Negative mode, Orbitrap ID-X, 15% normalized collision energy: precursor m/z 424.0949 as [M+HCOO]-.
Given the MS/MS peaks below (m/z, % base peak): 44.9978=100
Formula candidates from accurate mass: C17H19Cl2N5O (+0.1 ppm), C13H19F5NO4P (-1.3 ppm), C13H25ClF2NO3PS (+4.6 ppm); 74 CHNOPSFCl formulas within 5 ppm. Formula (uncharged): C17H19Cl2N5O. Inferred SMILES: C1CN(c2cnc3cc(Cl)c(Cl)cc3n2)CCN1CC(=O)NC1CC1.
